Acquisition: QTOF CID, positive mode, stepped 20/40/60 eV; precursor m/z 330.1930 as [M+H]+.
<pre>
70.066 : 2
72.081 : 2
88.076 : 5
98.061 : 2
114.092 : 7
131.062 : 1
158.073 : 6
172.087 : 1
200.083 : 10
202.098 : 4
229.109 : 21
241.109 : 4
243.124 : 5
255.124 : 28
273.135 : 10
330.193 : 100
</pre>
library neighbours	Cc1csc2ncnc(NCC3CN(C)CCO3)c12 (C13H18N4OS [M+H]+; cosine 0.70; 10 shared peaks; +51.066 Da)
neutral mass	329.1852
formula	C17H23N5O2
fragments	273.135 C14H17N4O2+, 255.124 C14H15N4O+, 229.109 C12H13N4O+, 200.083 C11H10N3O+, 114.092 C6H12NO+
rdbe	9
smiles	Cc1nc(-c2ccc(NCC3CN(C)CCO3)nc2)[nH]c(=O)c1C
